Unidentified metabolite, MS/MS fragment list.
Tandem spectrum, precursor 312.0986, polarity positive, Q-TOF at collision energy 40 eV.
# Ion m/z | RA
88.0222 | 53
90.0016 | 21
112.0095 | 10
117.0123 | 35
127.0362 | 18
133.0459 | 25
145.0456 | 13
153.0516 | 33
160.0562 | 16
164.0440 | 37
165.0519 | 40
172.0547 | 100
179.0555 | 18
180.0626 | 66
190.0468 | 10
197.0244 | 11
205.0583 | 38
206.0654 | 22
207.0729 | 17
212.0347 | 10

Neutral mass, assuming [M+H]+: 312.0986 - 1.0073 = 311.0913 Da.
Mass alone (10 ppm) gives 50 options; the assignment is C14H15F2N3OS, error +3.0 ppm, RDBE 8.
Assigned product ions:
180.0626 C10H8F2N+, loss of C4H8N2OS
172.0547 C6H10N3OS+, loss of C8H6F2
165.0519 C10H7F2+, loss of C4H9N3OS
164.0440 C10H6F2+, loss of C4H10N3OS
153.0516 C9H7F2+, loss of C5H9N3OS
Fragment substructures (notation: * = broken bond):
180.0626 *C1CC(c2ccc(F)c(F)c2)N(*)C1
172.0547 *C(O)CN(*)c1nc(CC)ns1
The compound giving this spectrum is 5-(3,4-difluorophenyl)-1-(3-ethyl-1,2,4-thiadiazol-5-yl)pyrrolidin-3-ol, C14H15F2N3OS, SMILES CCc1nsc(N2CC(O)CC2c2ccc(F)c(F)c2)n1.
